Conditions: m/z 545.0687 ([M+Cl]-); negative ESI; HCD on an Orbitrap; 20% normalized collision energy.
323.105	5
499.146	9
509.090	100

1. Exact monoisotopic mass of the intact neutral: 510.0992
2. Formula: C24H22ClF3N2O3S
3. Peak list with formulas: 509.090 C24H21ClF3N2O3S-
4. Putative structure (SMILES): O=S(=O)(NCCCN1c2ccccc2CCc2ccc(Cl)cc21)c1ccc(OC(F)(F)F)cc1
5. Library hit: RTC-5
